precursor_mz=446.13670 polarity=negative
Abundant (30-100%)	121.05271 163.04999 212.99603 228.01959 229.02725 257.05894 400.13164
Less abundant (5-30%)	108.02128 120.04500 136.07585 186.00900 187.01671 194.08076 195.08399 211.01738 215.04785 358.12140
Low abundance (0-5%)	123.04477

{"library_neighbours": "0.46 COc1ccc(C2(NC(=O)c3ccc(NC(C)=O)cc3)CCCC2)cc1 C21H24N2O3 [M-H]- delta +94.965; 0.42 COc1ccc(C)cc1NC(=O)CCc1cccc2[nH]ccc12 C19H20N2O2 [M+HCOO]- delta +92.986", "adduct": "[M+HCOO]-", "formula": "C20H23N3O4S", "precursor_ion": "C21H24N3O6S-", "fragments": "400.13164 C20H22N3O4S-, 257.05894 C10H13N2O4S-, 229.02725 C8H9N2O4S-", "neutral_losses": "CH2O2 (formic acid from the adduct) to 400.13164", "smiles": "CCOc1ccc(NC(C)=O)cc1S(=O)(=O)NCCc1c[nH]c2ccccc12", "instrument": "Orbitrap ID-X, MSn scans merged into one pseudo-MS2", "collision_energy": "merged NCE 15/20/40/60"}
